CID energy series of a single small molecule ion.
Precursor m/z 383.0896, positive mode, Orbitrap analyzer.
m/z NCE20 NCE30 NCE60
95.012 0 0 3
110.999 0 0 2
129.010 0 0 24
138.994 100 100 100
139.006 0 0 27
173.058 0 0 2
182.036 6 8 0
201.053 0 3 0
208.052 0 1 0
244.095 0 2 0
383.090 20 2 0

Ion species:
[M+H]+
Neutral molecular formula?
C19H15ClN4O3
Tentative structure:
N#Cc1nc(-c2ccco2)oc1N1CCN(C(=O)c2cccc(Cl)c2)CC1
